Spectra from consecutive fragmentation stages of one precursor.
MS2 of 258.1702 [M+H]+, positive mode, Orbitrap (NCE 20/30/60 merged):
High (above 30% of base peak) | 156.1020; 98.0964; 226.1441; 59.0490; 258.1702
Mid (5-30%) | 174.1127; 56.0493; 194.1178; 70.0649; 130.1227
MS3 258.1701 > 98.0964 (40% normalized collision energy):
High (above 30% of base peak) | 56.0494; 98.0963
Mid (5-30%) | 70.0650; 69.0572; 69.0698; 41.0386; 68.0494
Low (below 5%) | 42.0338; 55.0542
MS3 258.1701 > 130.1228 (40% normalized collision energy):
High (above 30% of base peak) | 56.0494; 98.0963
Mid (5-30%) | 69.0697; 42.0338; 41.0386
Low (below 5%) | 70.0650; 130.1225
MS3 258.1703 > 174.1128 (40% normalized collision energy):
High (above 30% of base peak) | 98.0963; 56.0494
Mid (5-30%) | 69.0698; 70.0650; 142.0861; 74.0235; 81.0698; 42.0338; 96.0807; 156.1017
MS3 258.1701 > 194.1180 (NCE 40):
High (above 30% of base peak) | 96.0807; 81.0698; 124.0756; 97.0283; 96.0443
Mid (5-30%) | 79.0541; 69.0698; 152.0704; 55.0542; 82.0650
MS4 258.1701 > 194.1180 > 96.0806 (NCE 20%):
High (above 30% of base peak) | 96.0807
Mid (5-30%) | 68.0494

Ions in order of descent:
C13H24NO4+ -(C7H12O4)-> C6H12N+
C13H24NO4+ -(C6H8O3)-> C7H16NO+
C13H24NO4+ -(C5H8O)-> C8H16NO3+
C13H24NO4+ -(C2H8O2)-> C11H16NO2+ -(C5H6O2)-> C6H10N+
Q: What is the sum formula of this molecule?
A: C13H23NO4
Q: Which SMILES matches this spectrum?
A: O(C)C(=O)C(CC)C(=O)N1CCC(C)C(OC)C1
Q: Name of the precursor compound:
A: methyl 2-(3-methoxy-4-methylpiperidine-1-carbonyl)butanoate
